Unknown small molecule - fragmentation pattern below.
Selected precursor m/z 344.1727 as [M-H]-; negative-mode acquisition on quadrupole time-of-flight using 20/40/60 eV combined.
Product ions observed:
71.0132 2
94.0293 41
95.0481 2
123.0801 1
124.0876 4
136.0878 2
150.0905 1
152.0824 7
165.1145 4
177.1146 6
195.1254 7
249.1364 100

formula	C17H23N5O3
name	1-{3-oxo-3-[2-(3-propyl-1H-1,2,4-triazol-5-yl)morpholin-4-yl]propyl}-1,2-dihydropyridin-2-one
smiles	CCCc1n[nH]c(C2CN(C(=O)CCn3ccccc3=O)CCO2)n1
